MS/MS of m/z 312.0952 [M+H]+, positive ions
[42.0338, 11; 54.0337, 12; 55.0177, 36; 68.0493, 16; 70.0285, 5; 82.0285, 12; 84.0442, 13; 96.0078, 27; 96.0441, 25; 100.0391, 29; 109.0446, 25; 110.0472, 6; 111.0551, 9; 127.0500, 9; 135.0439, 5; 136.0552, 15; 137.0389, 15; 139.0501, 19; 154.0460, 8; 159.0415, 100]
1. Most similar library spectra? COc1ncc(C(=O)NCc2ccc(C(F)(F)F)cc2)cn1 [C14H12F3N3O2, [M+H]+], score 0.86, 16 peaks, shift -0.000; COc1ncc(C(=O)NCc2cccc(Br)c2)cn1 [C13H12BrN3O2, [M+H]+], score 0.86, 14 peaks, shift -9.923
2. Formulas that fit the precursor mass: C14H12F3N3O2 (-0.8 ppm), C10H18ClN3O6 (-1.6 ppm), C11H22ClN3OS2 (-4.4 ppm); 26 CHNOPSFCl formulas within 5 ppm
3. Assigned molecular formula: C14H12F3N3O2
4. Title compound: 2-METHOXY-N-{[2-(TRIFLUOROMETHYL)PHENYL]METHYL}PYRIMIDINE-5-CARBOXAMIDE
5. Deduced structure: COc1ncc(C(=O)NCc2ccccc2C(F)(F)F)cn1
6. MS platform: Orbitrap ID-X
7. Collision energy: 60% (normalized)
